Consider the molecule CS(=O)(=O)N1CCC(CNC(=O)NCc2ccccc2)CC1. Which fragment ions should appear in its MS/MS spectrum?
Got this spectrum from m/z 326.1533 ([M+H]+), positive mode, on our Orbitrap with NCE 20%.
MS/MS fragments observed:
91.0541	44 C7H7+
108.0807	38 C7H10N+
176.0740	100 C7H14NO2S+
191.0848	2 C7H15N2O2S+
193.1005	83 C7H17N2O2S+
219.0800	8 C8H15N2O3S+
326.1529	17 C15H24N3O3S+
